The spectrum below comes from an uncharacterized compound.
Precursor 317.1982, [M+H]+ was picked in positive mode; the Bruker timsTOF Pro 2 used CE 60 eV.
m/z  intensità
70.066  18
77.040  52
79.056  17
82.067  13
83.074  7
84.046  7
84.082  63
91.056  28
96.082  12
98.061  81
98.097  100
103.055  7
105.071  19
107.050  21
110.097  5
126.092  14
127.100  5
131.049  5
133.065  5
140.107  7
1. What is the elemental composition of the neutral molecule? C17H24N4O2
2. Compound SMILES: N1(Cc2nncn2C)CC(COc2ccccc2)OC(C)(C)C1
